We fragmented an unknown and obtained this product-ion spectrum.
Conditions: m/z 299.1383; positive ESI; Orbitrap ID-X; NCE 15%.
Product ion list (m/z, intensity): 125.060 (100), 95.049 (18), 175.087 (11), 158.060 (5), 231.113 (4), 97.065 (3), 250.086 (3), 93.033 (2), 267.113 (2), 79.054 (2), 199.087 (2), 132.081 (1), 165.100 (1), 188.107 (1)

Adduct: [M+H]+
Formula: C17H18N2O3
Smiles: COCC(NC(=O)c1cc2cccc(C)c2[nH]1)c1ccco1
